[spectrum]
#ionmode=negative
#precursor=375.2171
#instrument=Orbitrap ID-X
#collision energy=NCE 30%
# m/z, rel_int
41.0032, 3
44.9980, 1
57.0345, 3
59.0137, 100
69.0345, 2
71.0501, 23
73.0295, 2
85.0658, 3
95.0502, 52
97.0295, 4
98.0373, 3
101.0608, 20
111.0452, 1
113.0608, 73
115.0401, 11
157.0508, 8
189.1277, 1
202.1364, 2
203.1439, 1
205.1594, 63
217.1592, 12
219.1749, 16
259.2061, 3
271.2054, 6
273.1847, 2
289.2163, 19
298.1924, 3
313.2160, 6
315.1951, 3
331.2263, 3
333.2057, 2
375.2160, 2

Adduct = [M-H]-
Neutral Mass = 376.2250
Precursor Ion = C22H31O5-
Fragments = 289.2163 C19H29O2-; 219.1749 C15H23O-; 205.1594 C14H21O-; 113.0608 C6H9O2-; 101.0608 C5H9O2-; 95.0502 C6H7O-; 71.0501 C4H7O-; 59.0137 C2H3O2-
Diagnostic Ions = 59.0137 = acetate or sugar cross-ring ion
Formula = C22H32O5
Rdbe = 7
Class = Prenol lipids / Diterpenoids
Np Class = Terpenoids; Diterpenoids; Labdane diterpenoids
Groups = carboxylic acid, ester, ketone
Smiles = CC(=O)OCC(=CC(=O)O)CCC1C(C)=CC(=O)C2C(C)(C)CCCC12C
Name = 16-Acetoxy-6-oxo-7,13-labdadien-15-oic acid
